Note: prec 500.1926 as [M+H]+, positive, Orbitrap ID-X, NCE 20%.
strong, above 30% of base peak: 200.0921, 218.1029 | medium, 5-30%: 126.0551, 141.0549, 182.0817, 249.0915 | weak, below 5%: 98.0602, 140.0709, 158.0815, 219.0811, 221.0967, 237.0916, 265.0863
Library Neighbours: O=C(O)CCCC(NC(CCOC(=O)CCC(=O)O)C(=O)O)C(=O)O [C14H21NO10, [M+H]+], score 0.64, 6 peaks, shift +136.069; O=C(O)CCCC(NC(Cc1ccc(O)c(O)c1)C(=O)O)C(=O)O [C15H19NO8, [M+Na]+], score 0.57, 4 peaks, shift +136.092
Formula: C26H29NO9
Fragments: 249.0915 C17H13O2+; 218.1029 C9H16NO5+; 200.0921 C9H14NO4+; 182.0817 C9H12NO3+; 126.0551 C6H8NO2+
Rdbe: 13
Smiles: COCC1OC(OC2OC(=O)C(C(O)c3ccccc3)=C2c2ccccc2)C(NC(C)=O)C(O)C1O
